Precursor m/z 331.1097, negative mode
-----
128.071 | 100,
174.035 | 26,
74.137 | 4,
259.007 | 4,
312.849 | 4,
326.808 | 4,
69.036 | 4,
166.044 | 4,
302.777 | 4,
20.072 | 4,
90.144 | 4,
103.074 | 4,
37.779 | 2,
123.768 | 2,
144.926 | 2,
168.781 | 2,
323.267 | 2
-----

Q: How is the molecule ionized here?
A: [M-H]-
Q: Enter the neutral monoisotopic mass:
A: 332.1172
Q: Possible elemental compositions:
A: C17H17FN2O4 (-0.8 ppm), C11H26FN2O2PS2 (+3.7 ppm), C12H27Cl2N2O2P (-5.3 ppm), C13H21N2O6P (+9.8 ppm); 77 CHNOPSFCl formulas within 10 ppm
Q: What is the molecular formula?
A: C17H17FN2O4
Q: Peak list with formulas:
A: 128.071 C6H10NO2-; 103.074 C5H11O2-; 69.036 C4H5O-
Q: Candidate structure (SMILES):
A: C1CN(C(=O)Cc2coc(-c3ccc(F)cc3)n2)CCC1C(=O)O
Q: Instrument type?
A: Bruker timsTOF Pro 2
Q: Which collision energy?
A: 40 eV
Q: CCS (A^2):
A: 197.5
